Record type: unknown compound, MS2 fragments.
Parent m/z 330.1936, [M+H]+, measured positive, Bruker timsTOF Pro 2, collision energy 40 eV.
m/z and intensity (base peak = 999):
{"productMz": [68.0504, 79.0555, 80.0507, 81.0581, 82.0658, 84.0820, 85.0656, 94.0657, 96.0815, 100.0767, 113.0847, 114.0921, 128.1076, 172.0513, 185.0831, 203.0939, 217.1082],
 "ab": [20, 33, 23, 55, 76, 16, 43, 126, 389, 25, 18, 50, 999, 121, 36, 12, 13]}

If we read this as [M+H]+, the neutral should be 330.1936 - 1.0073 = 329.1863 Da.
Filtering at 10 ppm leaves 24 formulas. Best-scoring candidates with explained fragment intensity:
C14H24FN5O3 0.0 ppm, 99%
C15H28N3O3P -1.5 ppm, 94%
C16H28ClN3O2 -2.1 ppm, 94%
C17H23N5O2 +3.5 ppm, 100%
C12H24ClN9 +6.1 ppm, 93%
Formula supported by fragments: C17H23N5O2, +3.5 ppm, RDBE 9.
Product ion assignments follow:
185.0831 C10H9N4+, loss of C7H15NO2
172.0513 C9H6N3O+, loss of C8H18N2O
128.1076 C7H14NO+, loss of C10H10N4O
114.0921 C6H12NO+, loss of C11H12N4O
96.0815 C6H10N+, loss of C11H14N4O2
94.0657 C6H8N+, loss of C11H16N4O2
85.0656 C5H9O+, loss of C12H15N5O
82.0658 C5H8N+, loss of C12H16N4O2
81.0581 C5H7N+, loss of C12H17N4O2
Possible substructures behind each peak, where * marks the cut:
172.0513 *C(=O)c1ncn(-c2ccccc2)n1
128.1076 *CC1CC(OC)CN1C
114.0921 *C1CC(OC)CN1C
96.0815 *CC1CC(*)CN1C
So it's COC1CC(CN(C)C(=O)c2ncn(-c3ccccc3)n2)N(C)C1, which fits C17H23N5O2.
